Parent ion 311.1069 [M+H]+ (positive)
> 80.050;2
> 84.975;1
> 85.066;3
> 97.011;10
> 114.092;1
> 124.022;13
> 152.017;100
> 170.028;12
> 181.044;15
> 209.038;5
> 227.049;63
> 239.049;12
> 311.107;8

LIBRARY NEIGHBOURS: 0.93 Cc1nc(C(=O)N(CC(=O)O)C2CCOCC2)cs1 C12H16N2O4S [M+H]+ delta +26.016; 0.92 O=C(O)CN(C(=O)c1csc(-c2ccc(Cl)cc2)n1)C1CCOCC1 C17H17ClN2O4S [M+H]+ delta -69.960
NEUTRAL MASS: 310.0987
CANDIDATE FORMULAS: C22H14O2 (+0.8 ppm), C15H14N6S (-1.4 ppm), C14H18N2O4S (+2.9 ppm); 55 CHNOPSFCl formulas within 10 ppm
FORMULA: C14H18N2O4S
FRAGMENTS: 239.049 C10H11N2O3S+, 227.049 C9H11N2O3S+, 209.038 C9H9N2O2S+, 181.044 C8H9N2OS+, 152.017 C7H6NOS+, 124.022 C6H6NS+, 85.066 C5H9O+
SMILES: O=C(O)CN(C(=O)c1csc(C2CC2)n1)C1CCOCC1
INSTRUMENT: Bruker timsTOF Pro 2
COLLISION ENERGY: stepped 20/40/60 eV
CCS: 172.3
